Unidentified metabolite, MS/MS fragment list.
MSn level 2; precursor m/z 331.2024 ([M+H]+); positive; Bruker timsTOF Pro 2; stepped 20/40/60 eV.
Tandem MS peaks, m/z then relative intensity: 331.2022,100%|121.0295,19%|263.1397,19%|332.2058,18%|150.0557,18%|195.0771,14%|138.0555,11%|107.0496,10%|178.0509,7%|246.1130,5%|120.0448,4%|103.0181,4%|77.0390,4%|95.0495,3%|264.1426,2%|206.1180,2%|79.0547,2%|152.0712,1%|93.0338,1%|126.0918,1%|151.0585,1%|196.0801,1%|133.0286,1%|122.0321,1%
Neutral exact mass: 330.1943. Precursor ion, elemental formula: C19H27N2O3+. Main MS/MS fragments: 263.1397 C14H19N2O3+; 246.1130 C14H16NO3+; 195.0771 C9H11N2O3+; 178.0509 C9H8NO3+; 150.0557 C8H8NO2+; 138.0555 C7H8NO2+; 121.0295 C7H5O2+; 107.0496 C7H7O+. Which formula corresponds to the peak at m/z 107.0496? C7H7O+. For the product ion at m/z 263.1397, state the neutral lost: C5H8. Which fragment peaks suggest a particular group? 77.0390 = phenyl. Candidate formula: C19H26N2O3. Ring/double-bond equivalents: 8. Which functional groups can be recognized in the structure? amide, benzene ring. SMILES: O=C(COc1ccc(C(=O)NC2CCCC2)cc1)NC1CCCC1.
